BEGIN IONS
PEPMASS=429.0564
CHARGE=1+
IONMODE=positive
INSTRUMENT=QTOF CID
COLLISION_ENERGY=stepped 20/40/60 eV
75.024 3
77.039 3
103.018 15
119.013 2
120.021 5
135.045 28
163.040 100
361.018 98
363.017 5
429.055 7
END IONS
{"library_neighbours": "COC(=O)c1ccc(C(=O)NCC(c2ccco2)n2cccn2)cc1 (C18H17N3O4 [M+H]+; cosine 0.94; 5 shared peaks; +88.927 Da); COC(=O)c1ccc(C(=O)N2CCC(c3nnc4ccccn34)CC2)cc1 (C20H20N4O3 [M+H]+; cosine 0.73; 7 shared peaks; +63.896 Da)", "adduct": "[M+H]+", "neutral_mass": "428.0484", "formula": "C19H17BrN4O3", "fragments": "361.018 C16H14BrN2O3+; 163.040 C9H7O3+; 135.045 C8H7O2+; 103.018 C7H3O+; 77.039 C6H5+", "diagnostic_ions": "77.039 = phenyl", "rdbe": "13", "smiles": "COC(=O)c1ccc(C(=O)N(CCn2ccnc2)c2ccc(Br)cn2)cc1"}
